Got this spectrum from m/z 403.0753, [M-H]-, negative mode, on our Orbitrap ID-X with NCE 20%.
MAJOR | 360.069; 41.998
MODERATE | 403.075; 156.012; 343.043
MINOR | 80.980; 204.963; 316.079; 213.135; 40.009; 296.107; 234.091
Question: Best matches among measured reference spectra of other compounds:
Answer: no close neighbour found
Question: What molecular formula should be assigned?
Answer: C14H20N4O6S2
Question: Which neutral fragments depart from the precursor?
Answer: CHNO (isocyanic acid) to 360.069
Question: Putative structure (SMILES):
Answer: COC(=O)c1csc(S(=O)(=O)N2CCN(C(C)C(=O)NC(N)=O)CC2)c1
